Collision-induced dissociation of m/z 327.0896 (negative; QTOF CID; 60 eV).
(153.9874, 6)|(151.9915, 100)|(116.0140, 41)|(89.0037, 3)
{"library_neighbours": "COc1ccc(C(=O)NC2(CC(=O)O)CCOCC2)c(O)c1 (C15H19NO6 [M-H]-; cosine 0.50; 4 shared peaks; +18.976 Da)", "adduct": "[M-H]-", "formula": "C18H17ClN2O2", "fragments": "151.9915 C7H3ClNO-, 116.0140 C7H2NO-, 89.0037 C6HO-", "groups": "amide, nitrile, benzene ring, aryl chloride", "smiles": "Cc1cc(C)c(NC(=O)COc2ccc(C#N)cc2Cl)c(C)c1"}
